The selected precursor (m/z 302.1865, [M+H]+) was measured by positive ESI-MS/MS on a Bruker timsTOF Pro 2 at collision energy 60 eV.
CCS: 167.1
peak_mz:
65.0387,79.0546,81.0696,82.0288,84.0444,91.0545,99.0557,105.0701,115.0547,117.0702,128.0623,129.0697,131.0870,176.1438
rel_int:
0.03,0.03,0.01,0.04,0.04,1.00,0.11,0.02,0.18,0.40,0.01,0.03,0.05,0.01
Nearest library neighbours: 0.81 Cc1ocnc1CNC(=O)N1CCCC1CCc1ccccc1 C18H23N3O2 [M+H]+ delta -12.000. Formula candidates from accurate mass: C17H23N3O2 (+0.7 ppm), C14H27ClF3N (+2.7 ppm), C14H24FN3O3 (-3.1 ppm), C12H24ClN7 (+3.5 ppm); 15 CHNOPSFCl formulas within 10 ppm. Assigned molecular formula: C17H23N3O2. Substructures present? amide; urea; benzene ring; pyrrolidine. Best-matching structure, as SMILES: NC(=O)NC1(C(=O)N2CCCC2CCc2ccccc2)CC1.
